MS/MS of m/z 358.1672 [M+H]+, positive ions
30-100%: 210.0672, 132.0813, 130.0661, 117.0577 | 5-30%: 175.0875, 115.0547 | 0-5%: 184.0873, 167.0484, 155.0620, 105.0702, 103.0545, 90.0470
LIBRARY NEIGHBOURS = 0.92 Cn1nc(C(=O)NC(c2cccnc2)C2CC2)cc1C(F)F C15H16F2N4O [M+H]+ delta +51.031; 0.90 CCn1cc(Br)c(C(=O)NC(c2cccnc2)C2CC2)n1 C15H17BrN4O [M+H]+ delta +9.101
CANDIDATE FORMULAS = C21H19N5O (+2.7 ppm), C13H23F4N5S (-3.1 ppm), C12H26Cl2FN7 (-3.2 ppm), C12H27N3O7S (+8.3 ppm); 49 CHNOPSFCl formulas within 10 ppm
FORMULA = C21H19N5O
FRAGMENTS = 210.0672 C12H8N3O+, 175.0875 C10H11N2O+, 132.0813 C9H10N+, 130.0661 C9H8N+, 117.0577 C8H7N+
SMILES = Cc1cc(C(=O)NC(c2cccnc2)C2CC2)nn1-c1cccc(C#N)c1
INSTRUMENT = Bruker timsTOF Pro 2
COLLISION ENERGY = 40 eV
CCS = 201.7
